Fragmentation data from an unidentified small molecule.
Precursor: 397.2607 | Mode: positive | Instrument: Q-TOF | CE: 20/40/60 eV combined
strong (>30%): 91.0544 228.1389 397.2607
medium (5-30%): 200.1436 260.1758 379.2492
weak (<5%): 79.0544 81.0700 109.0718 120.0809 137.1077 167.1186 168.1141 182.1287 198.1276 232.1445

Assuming [M+H]+, subtracting the adduct gives 397.2607 - 1.0073 = 396.2534 Da for the neutral.
Searched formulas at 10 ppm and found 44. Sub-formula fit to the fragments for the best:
C23H32N4O2 +2.3 ppm, 100%
C18H33ClN8 +4.4 ppm, 87%
C16H29FN10O +6.2 ppm, 98%
The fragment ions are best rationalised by C23H32N4O2 (delta +2.3 ppm, RDBE 10).
Interpretation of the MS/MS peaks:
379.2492 C23H31N4O+, loss of water (H2O)
260.1758 C15H22N3O+, loss of C8H11NO
228.1389 C15H18NO+, loss of C8H15N3O
200.1436 C14H18N+, loss of C9H15N3O2
198.1276 C14H16N+, loss of C9H17N3O2
91.0544 C7H7+, loss of C16H26N4O2; benzyl/tropylium
81.0700 C6H9+, loss of C17H24N4O2
Q: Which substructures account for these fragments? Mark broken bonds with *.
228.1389 *C(=O)C12CCCC1CN(Cc1ccccc1)C2
200.1436 *C12CCCC1CN(Cc1ccccc1)C2
198.1276 *C12CCCC1CN(Cc1ccccc1)C2
91.0544 *Cc1ccccc1
Formula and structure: C23H32N4O2; COCCn1nc(C)c(NC(=O)C23CCCC2CN(Cc2ccccc2)C3)c1C
